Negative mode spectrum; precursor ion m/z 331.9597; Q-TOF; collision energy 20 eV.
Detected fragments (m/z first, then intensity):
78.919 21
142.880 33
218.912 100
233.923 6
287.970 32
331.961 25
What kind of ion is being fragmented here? [M-H]-
What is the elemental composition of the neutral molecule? C11H12BrNO4S
Structural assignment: O=C(O)C1CC(NS(=O)(=O)c2ccccc2Br)C1
Library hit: 3-(2-bromobenzenesulfonamido)cyclobutane-1-carboxylic acid
